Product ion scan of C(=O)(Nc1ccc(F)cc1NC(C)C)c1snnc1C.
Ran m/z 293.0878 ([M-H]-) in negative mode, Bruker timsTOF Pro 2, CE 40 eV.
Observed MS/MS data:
strong (>30%): 70.9969 151.0317
medium (5-30%): 149.0505 150.0236 161.0532 163.0672
weak (<5%): 131.0232 148.0437 193.0775
